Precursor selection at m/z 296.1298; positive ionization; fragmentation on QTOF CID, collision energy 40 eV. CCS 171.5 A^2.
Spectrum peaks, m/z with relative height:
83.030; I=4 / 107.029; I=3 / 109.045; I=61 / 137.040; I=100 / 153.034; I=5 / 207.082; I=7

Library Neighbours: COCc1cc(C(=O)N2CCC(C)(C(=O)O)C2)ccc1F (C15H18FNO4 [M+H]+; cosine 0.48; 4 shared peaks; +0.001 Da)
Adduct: [M+H]+
Neutral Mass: 295.1220
Candidate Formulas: C15H18FNO4 (+1.8 ppm), C9H22N5O2PS (-2.2 ppm), C16H19F2NS (+6.4 ppm), C12H18N5O2P (+9.2 ppm); 26 CHNOPSFCl formulas within 10 ppm
Formula: C15H18FNO4
Precursor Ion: C15H19FNO4+
Smiles: CN(CC(=O)O)C(=O)c1ccc(F)c(COCC2CC2)c1
Name: 2-(1-{3-[(cyclopropylmethoxy)methyl]-4-fluorophenyl}-N-methylformamido)acetic acid
